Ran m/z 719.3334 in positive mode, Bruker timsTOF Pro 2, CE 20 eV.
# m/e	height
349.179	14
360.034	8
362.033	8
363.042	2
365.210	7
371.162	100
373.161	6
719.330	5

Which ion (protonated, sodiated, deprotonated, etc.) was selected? [2M+Na]+
Deduce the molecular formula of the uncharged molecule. C15H28N2O5S
